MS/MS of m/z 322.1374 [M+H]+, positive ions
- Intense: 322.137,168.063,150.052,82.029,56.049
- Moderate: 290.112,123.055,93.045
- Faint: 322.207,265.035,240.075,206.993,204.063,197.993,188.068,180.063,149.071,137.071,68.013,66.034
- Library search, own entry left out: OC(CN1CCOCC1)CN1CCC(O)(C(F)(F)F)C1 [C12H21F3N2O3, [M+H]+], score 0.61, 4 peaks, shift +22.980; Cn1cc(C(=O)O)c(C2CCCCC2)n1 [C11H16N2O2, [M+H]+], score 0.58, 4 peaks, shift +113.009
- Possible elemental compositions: C13H18F3N3O3 (+0.3 ppm), C10H23Cl2F2N5 (+0.8 ppm), C10H19F4N3O4 (-3.3 ppm), C11H23F3NO4P (-4.8 ppm); 20 CHNOPSFCl formulas within 5 ppm
- Determine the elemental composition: C13H18F3N3O3
- Any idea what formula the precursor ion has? C13H19F3N3O3+
- Major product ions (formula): 168.063 C6H9F3NO+; 150.052 C6H7F3N+; 56.049 C3H6N+
- Enter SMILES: COCc1nc(OC)cc(N2CCC(O)(C(F)(F)F)CC2)n1
- Instrument: Orbitrap ID-X
- Collision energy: merged NCE 20/45/60
